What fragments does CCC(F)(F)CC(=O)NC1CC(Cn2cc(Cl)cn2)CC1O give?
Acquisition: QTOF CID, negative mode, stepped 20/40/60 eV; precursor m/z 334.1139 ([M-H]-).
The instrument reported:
(334.1148, 7) C14H19ClF2N3O2-
(314.1090, 8) C14H18ClFN3O2-
(294.1022, 100) C14H17ClN3O2-
(240.0549, 17) C10H11ClN3O2-
(100.9916, 41) C3H2ClN2-
(96.0452, 3) C5H6NO-
Collision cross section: 186.9
